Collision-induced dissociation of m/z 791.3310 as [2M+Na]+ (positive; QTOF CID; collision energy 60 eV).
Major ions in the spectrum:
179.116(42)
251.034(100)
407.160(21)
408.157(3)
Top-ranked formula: C19H21FN6O2. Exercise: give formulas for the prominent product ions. 407.160 C19H21FN6NaO2+, 251.034 C11H5FN4NaO+. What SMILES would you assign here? CN1CCOC2CCN(C(=O)Nc3ccn(-c4cccc(F)c4C#N)n3)CC21.
